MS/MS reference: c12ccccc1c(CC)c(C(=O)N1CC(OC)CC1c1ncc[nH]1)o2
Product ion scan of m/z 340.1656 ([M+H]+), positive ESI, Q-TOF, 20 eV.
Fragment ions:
- tall: 340.166 [C19H22N3O3+], 119.061 [C7H7N2+]
- medium: 308.140 [C18H18N3O2+], 246.113 [C14H16NO3+], 173.060 [C11H9O2+]
- short: 272.129 [C16H18NO3+], 241.098, 194.093 [C9H12N3O2+], 190.087 [C11H12NO2+], 95.061 [C5H7N2+]
CCS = 184.0
